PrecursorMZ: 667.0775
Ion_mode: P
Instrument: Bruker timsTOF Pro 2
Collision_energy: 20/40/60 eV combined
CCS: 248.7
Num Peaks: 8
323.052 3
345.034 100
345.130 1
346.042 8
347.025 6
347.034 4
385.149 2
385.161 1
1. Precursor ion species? [2M+Na]+
2. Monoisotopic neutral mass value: 322.0446
3. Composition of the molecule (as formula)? C14H14N2O3S2
